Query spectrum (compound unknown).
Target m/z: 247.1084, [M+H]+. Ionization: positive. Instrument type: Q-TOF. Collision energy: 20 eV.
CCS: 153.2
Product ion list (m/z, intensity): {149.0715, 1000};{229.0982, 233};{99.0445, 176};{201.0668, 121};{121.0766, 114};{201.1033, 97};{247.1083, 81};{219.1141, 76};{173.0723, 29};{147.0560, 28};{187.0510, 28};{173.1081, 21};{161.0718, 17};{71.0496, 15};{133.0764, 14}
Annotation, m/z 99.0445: C5H7O2+. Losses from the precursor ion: H2O (water) to 229.0982. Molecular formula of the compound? C13H14N2O3. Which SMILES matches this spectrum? C1C(=O)Nc2ccccc2N1C(=O)C1CCOC1.
